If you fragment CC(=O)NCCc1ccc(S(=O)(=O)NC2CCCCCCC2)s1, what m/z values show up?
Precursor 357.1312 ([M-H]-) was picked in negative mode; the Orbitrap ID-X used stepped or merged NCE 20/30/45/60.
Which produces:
{"peak_list": [[63.9619, 51, "O2S-"], [64.9698, 29, "HO2S-"], [97.0112, 19, "C5H5S-"], [126.0377, 6, "C6H8NS-"], [168.0482, 6, "C8H10NOS-"], [190.0901, 84, "C8H16NO2S-"], [286.0934, 21, "C13H20NO2S2-"], [357.1304, 100, "C16H25N2O3S2-"]]}
